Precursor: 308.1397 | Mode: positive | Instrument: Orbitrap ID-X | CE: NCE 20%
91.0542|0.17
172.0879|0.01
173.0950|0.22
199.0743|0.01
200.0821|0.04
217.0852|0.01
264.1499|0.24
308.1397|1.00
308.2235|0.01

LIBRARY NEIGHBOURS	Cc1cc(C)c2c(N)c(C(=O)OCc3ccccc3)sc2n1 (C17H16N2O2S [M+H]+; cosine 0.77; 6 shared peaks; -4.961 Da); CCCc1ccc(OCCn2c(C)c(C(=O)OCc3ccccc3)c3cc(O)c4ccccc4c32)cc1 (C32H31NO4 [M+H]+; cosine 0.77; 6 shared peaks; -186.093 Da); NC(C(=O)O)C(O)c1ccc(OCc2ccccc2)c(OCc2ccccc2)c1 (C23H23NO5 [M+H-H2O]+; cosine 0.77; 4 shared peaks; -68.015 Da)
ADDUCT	[M+H]+
CANDIDATE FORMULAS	C12H22ClF4NO (-0.6 ppm), C18H17N3O2 (+1.1 ppm), C10H18F5N3O2 (+1.6 ppm), C13H20F3N3S (-1.9 ppm), C15H21ClF3N (+3.1 ppm); 18 CHNOPSFCl formulas within 5 ppm
FORMULA	C18H17N3O2
RDBE	12
SMILES	c1c(C)nc2ccccc2c1NNC(=O)OCc1ccccc1
